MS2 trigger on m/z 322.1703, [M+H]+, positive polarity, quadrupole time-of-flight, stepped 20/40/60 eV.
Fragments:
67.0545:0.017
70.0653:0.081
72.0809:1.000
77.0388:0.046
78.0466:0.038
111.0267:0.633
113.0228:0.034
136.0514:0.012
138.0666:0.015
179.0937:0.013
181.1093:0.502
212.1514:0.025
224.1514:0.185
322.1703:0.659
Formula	C15H23N5OS
Smiles	Cc1ccc(CN(C)C(=O)Nc2cnn(CCN(C)C)c2)s1
